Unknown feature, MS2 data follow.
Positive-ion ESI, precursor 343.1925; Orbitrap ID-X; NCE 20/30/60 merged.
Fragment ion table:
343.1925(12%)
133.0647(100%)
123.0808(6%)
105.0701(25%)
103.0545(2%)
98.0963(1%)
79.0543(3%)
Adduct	[M+H]+
Formula	C19H23FN4O
Groups	amide; aniline nitrogen; benzene ring; piperidine; pyrimidine; aryl fluoride
Smiles	Cc1ccc(C(=O)NCC2CCN(c3ncc(F)cn3)CC2)c(C)c1
